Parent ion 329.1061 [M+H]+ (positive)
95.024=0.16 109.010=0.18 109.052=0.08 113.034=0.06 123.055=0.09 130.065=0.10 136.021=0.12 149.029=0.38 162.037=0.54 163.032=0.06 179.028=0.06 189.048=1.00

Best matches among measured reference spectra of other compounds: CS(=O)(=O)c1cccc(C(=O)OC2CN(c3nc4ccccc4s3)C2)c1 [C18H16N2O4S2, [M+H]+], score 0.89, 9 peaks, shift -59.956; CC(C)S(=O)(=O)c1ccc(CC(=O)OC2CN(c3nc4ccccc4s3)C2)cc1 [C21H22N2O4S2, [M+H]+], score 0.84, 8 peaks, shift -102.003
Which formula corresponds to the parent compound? C16H16N4O2S
Product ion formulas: 189.048 C10H9N2S+; 163.032 C8H7N2S+; 162.037 C9H8NS+; 136.021 C7H6NS+; 123.055 C6H7N2O+; 113.034 C4H5N2O2+; 95.024 C4H3N2O+
Give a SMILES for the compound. CCn1nccc1C(=O)OC1CN(c2nc3ccccc3s2)C1
Which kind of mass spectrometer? Orbitrap ID-X
Collision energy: 60% (normalized)
